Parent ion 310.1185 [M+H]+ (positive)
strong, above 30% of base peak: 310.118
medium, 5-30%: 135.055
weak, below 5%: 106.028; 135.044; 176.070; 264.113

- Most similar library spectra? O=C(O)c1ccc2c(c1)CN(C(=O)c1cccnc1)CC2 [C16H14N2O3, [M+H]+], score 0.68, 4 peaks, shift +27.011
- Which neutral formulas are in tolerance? C9H16F5N3O3 (+0.1 ppm), C17H15N3O3 (-0.4 ppm), C10H21ClN5O2P (-3.0 ppm), C12H18F3N3OS (-3.4 ppm); 20 CHNOPSFCl formulas within 5 ppm
- Assigned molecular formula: C17H15N3O3
- Give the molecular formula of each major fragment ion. 135.055 C7H7N2O+; 106.028 C6H4NO+
- Which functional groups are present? amide, methoxy, benzene ring, pyridine
- Report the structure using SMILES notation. COc1ccc(-c2cc(CNC(=O)c3ccncc3)no2)cc1
- MS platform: Orbitrap ID-X
- Energy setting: NCE 20
